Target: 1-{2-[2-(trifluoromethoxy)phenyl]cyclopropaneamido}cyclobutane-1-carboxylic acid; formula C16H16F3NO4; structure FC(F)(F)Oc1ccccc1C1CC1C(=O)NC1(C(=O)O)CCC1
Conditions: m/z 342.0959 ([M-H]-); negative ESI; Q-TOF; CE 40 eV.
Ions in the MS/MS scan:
- >30%: 84.9903 [CF3O-]
- 5-30%: 114.0552 [C5H8NO2-] 227.0327 [C11H6F3O2-] 270.0750 [C13H11F3NO2-]
